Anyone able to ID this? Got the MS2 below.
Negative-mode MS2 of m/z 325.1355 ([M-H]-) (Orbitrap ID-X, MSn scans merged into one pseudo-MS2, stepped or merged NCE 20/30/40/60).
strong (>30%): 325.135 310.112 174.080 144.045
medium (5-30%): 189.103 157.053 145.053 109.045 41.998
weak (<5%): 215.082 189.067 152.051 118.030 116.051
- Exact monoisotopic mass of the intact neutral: 326.1431
- Assign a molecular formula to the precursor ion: C19H18FN2O2-
- Fragment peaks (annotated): 310.112 C18H15FN2O2-, 174.080 C10H10N2O-, 144.045 C9H6NO-
- Give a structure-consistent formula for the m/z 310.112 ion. C18H15FN2O2-
- Precursor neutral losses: CH3 (a methyl radical) to 310.112
- Are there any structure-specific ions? 41.998 = cyanate
- Formula: C19H19FN2O2
- Ring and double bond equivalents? 11
- Functional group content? amide, methoxy, benzene ring, indole, aryl fluoride
- What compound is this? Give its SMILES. COc1ccc2[nH]cc(CCNC(=O)Cc3ccc(F)cc3)c2c1
